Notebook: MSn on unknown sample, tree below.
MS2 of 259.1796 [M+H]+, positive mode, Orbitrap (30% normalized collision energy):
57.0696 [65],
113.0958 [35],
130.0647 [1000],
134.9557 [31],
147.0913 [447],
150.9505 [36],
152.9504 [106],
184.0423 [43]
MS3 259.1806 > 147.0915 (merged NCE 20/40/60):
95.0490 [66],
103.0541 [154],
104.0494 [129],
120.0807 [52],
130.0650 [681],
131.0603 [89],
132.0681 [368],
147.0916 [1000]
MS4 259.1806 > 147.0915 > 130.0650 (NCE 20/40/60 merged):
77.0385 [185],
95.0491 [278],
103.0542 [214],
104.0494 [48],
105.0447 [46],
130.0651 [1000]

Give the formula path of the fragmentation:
C16H23N2O+ -(C7H12O)-> C9H11N2+ -(H3N)-> C9H8N+
Which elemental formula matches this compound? C16H22N2O. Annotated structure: Cc1[nH]c2ccccc2c1NC(=O)CCC(C)(C)C.
